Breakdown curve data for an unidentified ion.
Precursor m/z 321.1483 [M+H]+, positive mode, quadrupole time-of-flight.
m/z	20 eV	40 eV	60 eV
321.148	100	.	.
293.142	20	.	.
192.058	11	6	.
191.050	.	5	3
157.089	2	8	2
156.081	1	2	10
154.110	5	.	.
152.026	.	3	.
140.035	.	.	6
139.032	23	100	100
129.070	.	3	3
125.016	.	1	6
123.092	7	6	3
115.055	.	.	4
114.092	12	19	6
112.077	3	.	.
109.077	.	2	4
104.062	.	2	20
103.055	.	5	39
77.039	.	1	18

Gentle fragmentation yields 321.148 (C16H22ClN4O+) as the main ion, while stronger fragmentation makes 139.032 (C8H8Cl+) the main ion.
Provide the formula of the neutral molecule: C16H21ClN4O
Structure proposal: Cc1cc(Cl)ccc1Cn1cc(CN2CCCC2CO)nn1
